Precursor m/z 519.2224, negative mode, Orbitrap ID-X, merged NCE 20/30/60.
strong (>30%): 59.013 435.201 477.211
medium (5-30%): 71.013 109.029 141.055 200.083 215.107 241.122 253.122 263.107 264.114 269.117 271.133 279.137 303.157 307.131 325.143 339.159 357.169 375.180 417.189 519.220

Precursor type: [M-H]-
State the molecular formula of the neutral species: C27H36O10
SMILES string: COC(=O)C1(C)C(OC(C)=O)CC(OC(C)=O)C2(C)c3c(O)cc(C(C)C)cc3C(O)C(OC(C)=O)C12
